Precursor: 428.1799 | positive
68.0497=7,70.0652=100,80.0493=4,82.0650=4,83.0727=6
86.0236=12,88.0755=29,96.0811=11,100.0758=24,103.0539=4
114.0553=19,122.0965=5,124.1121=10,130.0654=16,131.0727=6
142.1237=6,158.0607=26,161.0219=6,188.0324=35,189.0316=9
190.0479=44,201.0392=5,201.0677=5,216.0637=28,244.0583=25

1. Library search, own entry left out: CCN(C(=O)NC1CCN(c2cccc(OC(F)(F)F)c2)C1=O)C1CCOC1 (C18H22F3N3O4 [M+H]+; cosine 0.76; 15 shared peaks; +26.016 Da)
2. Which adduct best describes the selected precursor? [M+H]+
3. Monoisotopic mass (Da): 427.1719
4. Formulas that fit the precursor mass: C21H28F2NO4P (+0.5 ppm), C20H24F3N3O4 (+1.7 ppm), C22H25N3O6 (-4.0 ppm), C18H24ClF2N7O (+6.4 ppm), C19H32Cl2FNO4 (+7.9 ppm); 148 CHNOPSFCl formulas within 10 ppm
5. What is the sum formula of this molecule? C20H24F3N3O4
6. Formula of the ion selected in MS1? C20H25F3N3O4+
7. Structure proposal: O=C(NC1CCN(c2cccc(OC(F)(F)F)c2)C1=O)N1CCC(OCC2CC2)C1
8. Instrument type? Bruker timsTOF Pro 2
9. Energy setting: 60 eV
10. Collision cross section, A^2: 208.2
